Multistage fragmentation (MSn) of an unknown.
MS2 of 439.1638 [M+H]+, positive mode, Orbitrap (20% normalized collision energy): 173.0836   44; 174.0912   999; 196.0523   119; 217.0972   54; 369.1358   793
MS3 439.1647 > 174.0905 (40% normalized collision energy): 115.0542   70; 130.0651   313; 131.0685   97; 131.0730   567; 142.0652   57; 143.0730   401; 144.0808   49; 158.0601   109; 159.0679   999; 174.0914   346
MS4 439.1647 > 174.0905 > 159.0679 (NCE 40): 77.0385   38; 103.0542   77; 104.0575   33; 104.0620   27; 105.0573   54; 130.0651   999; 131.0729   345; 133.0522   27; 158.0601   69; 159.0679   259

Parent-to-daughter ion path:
C22H24ClN6O2+ -(C11H12ClN5O)-> C11H12NO+ -(CH3)-> C10H9NO+
{"formula": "C22H23ClN6O2", "smiles": "O=C(CC(Cn1cnnn1)c1ccc(Cl)cc1)NCCc1c[nH]c2ccc(OC)cc12"}
